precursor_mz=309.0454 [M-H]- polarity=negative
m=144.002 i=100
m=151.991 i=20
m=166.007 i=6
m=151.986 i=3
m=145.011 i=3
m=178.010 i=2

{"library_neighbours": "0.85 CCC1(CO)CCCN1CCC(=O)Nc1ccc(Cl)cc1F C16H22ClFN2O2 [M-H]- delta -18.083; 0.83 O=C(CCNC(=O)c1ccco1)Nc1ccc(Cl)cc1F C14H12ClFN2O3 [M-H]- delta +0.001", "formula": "C14H12ClFN2O3", "smiles": "O=C(CCNC(=O)c1ccco1)Nc1cccc(Cl)c1F", "instrument": "Bruker timsTOF Pro 2", "collision_energy": "60 eV", "ccs": "166.9"}
